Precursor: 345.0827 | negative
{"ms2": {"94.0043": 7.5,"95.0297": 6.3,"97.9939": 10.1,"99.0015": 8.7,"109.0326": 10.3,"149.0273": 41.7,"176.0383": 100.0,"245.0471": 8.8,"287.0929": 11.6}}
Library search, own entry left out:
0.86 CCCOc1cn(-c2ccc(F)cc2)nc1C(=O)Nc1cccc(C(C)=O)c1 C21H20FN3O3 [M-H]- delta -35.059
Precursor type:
[M-H]-
Neutral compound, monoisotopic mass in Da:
346.0900
Formula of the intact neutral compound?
C16H15FN4O2S
Main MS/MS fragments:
97.9939 C3H2N2S-; 95.0297 C6H4F-
What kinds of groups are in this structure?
amide; benzene ring; pyrazole; thiazole; aryl fluoride
Suggested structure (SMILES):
CCCOc1cn(-c2ccc(F)cc2)nc1C(=O)Nc1nccs1
Instrument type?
Orbitrap ID-X
Energy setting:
NCE 60%
